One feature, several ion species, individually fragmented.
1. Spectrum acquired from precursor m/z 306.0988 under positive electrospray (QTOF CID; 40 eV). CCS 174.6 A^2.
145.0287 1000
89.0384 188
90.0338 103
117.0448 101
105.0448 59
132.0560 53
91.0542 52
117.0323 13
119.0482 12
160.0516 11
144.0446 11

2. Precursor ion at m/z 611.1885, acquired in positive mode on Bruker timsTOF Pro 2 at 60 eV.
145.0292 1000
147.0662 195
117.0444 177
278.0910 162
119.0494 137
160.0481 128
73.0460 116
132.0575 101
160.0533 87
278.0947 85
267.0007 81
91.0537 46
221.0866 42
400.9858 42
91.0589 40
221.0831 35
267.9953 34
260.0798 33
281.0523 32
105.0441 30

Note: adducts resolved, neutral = 305.0915 from 306.0988 as [M+H]+; 305.0906 from 611.1885 as [2M+H]+.
Write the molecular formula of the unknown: C16H11N5O2
Determine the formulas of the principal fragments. from the [M+H]+ precursor, 145.0287 C9H5O2+, 91.0542 C7H7+, 90.0338 C6H4N+, 89.0384 C7H5+
SMILES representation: O=C(Nc1cccc(-c2nn[nH]n2)c1)c1cc2ccccc2o1
